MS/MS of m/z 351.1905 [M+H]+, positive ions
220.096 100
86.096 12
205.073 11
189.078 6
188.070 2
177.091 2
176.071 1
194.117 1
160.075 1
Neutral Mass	350.1842
Formula	C18H26N2O5
Precursor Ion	C18H27N2O5+
Fragments	220.096 C12H14NO3+, 205.073 C11H11NO3+, 189.078 C11H11NO2+, 86.096 C5H12N+
Class	Organic acids and derivatives > Carboxylic acids and derivatives
Smiles	COc1cc2c(cc1OC)CN(C(=O)NC(CC(C)C)C(=O)O)CC2
Name	N-[(6,7-dimethoxy-3,4-dihydroisoquinolin-2(1H)-yl)carbonyl]-L-leucine
Instrument	Orbitrap ID-X
Collision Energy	NCE 30%
